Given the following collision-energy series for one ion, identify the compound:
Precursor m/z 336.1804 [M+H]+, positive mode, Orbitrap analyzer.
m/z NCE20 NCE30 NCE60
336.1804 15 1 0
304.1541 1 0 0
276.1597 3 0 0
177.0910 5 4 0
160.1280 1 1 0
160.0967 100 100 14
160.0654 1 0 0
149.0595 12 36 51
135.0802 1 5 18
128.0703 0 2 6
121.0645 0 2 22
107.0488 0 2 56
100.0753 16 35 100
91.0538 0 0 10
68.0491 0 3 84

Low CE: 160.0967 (C7H14NO3+) most intense. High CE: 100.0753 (C5H10NO+) most intense.
{"formula": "C18H25NO5", "smiles": "CCOc1ccccc1CCC(=O)N1CC(OC)CC1C(=O)OC"}
